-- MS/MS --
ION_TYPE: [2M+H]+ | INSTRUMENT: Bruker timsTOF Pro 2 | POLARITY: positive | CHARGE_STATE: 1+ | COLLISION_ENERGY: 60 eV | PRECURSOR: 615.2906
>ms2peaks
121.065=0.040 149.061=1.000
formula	C16H21NO5
precursor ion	C32H43N2O10+
fragments	149.061 C9H9O2+, 121.065 C8H9O+
smiles	C1COCCC1N(CC(=O)O)C(=O)c1cccc(COC)c1
